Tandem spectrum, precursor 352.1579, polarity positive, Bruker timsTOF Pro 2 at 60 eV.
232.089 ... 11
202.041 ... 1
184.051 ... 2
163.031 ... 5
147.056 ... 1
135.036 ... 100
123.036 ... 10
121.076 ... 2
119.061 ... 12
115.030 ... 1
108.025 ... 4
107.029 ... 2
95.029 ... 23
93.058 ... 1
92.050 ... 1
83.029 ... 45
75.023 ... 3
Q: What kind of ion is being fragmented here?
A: [M+H]+
Q: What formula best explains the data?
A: C19H18FN5O
Q: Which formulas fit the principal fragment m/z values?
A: 232.089 C12H11FN3O+; 119.061 C7H7N2+; 95.029 C6H4F+
Q: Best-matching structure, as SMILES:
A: CCCc1nc(C(=O)N2CCc3cnccc32)nn1-c1ccccc1F
